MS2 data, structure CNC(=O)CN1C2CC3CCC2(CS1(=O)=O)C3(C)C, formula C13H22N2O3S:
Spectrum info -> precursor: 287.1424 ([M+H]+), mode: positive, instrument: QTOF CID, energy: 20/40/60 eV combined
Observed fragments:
- Small (≤ 5 %): 81.070 109.102 154.041 199.079
- Medium (5–30 %): 79.055 105.071 118.123 148.069 164.144 174.048 223.181 228.106 246.116
- Large (> 30 %): 77.039 89.071 91.055 93.070 107.086 135.118 287.143
